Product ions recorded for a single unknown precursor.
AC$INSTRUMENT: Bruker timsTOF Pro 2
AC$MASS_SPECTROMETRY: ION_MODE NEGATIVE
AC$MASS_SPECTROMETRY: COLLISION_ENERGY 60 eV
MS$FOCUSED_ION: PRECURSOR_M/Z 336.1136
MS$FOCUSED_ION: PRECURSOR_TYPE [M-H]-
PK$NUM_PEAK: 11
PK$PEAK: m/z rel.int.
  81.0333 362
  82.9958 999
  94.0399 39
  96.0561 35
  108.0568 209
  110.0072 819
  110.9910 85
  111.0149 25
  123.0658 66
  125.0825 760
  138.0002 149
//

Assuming [M-H]-, what neutral mass results? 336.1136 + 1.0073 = 337.1209 Da.
Of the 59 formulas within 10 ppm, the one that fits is C14H19N5O3S (0.0 ppm, RDBE 8).
Reading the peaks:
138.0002 C6H4NOS-, loss of C8H14N4O2
125.0825 C5H9N4-, loss of C9H9NO3S
110.9910 C5H3OS-, loss of C9H15N5O2
110.0072 C5H4NS-, loss of C9H14N4O3
108.0568 C5H6N3-, loss of C9H12N2O3S
Fragments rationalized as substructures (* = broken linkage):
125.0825 *NCCCc1nc[nH]n1
110.0072 *Nc1cc(C)c(*)s1
108.0568 *CCCc1nc[nH]n1
Identified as CCOC(=O)c1sc(NC(=O)NCCCc2nc[nH]n2)cc1C (molecular formula C14H19N5O3S).
